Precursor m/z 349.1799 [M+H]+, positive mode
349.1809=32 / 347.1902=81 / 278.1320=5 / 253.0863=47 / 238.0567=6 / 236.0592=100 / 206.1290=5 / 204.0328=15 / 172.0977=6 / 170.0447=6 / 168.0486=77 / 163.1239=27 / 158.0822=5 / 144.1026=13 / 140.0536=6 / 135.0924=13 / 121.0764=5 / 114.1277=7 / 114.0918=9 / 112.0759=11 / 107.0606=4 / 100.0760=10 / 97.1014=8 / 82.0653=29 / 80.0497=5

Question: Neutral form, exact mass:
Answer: 348.1719
Question: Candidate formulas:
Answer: C13H22F2N6O3 (+1.4 ppm), C15H28N2O5S (+2.1 ppm), C17H29ClO5 (+6.5 ppm); 51 CHNOPSFCl formulas within 10 ppm
Question: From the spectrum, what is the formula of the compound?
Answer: C15H28N2O5S
Question: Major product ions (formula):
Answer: 253.0863 C8H17N2O5S+; 236.0592 C8H14NO5S+; 82.0653 C5H8N+
Question: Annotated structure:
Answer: COC1CC(CO)N(C(=O)CS(=O)(=O)NC2CCC(C)CC2)C1
Question: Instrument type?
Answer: Bruker timsTOF Pro 2
Question: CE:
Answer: stepped 20/40/60 eV
Question: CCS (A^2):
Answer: 186.6
